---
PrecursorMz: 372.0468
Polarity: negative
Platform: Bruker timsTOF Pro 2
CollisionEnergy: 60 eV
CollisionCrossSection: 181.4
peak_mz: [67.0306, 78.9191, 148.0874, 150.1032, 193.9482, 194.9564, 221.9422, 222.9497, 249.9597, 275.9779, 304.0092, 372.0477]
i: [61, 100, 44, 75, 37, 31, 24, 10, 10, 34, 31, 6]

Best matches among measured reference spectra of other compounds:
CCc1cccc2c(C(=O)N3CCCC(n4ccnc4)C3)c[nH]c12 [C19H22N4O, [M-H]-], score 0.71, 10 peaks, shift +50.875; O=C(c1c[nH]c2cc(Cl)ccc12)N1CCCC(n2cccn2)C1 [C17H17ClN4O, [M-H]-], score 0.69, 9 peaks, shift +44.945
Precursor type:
[M-H]-
Q: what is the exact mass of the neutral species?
373.0538
Candidate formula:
C16H16BrN5O
Structural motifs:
amide, pyridine, piperidine, imidazole, aryl bromide
Best-matching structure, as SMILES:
C1CC(n2ccnc2)CN(C(=O)c2c[nH]c3ncc(Br)cc23)C1
